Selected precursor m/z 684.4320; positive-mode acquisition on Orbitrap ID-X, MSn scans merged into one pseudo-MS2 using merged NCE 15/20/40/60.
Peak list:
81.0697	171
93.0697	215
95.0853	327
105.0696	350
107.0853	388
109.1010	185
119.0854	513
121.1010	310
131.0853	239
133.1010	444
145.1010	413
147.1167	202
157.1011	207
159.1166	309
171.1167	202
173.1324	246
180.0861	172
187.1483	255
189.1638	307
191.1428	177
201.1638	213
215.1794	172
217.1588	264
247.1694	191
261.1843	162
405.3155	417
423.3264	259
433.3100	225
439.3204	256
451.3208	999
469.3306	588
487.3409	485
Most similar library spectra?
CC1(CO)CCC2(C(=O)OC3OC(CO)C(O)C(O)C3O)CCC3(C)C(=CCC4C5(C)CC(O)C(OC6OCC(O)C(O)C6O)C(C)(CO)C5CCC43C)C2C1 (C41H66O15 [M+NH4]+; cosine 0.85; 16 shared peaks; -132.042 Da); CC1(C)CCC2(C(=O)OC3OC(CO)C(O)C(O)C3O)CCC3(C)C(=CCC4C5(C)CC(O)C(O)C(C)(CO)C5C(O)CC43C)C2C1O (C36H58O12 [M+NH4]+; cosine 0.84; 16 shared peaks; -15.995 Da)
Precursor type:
[M+NH4]+
What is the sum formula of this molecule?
C36H58O11
Metabolite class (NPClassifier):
Terpenoids > Triterpenoids
Tentative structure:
CC1(C)CCC2(C(=O)OC3OC(CO)C(O)C(O)C3O)CCC3(C)C(=CCC4C5(C)CC(O)C(O)C(C)(CO)C5C(O)CC43C)C2C1
Give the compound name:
chebuloside II
Producer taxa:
Siphoneugena densiflora, Combretum quadrangulare, Terminalia macroptera and others
